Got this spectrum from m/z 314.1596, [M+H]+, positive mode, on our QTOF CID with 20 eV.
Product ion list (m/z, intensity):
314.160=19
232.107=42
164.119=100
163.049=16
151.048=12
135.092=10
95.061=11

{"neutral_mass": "313.1514", "formula": "C14H18F3N5", "fragments": "232.107 C10H13F3N3+, 164.119 C9H14N3+, 163.049 C6H6F3N2+", "rdbe": "7", "name": "1-methyl-4-(1-{[1-(2,2,2-trifluoroethyl)-1H-imidazol-2-yl]methyl}pyrrolidin-2-yl)-1H-pyrazole", "smiles": "Cn1cc(C2CCCN2Cc2nccn2CC(F)(F)F)cn1"}
